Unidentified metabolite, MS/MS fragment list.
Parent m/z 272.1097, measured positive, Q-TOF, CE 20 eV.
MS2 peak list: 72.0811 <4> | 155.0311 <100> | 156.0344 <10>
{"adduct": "[M+H]+", "formula": "C13H15F2NO3", "smiles": "c1(F)cc(C(=O)N(CCC)CC(=O)O)c(F)cc1C", "name": "2-[1-(2,5-difluoro-4-methylphenyl)-N-propylformamido]acetic acid"}
